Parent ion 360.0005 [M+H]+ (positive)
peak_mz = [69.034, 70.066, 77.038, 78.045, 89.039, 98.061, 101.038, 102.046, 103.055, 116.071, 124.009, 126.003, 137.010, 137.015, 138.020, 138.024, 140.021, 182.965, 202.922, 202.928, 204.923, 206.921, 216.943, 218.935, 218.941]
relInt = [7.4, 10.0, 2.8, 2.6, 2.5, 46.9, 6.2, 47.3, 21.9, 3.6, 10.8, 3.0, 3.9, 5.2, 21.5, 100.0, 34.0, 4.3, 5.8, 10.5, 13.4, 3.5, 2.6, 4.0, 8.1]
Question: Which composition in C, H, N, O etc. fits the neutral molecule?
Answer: C14H15BrClNO3
Question: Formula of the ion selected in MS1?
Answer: C14H16BrClNO3+
Question: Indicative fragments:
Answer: 77.038 = phenyl; 70.066 = pyrrolinium (proline/pyrrolidine immonium)
Question: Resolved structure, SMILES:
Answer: O=C(O)C1CCN(C(=O)CCc2cc(Cl)ccc2Br)C1
Question: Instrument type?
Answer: Bruker timsTOF Pro 2
Question: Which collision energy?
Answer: 60 eV
Question: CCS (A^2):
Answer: 167.9
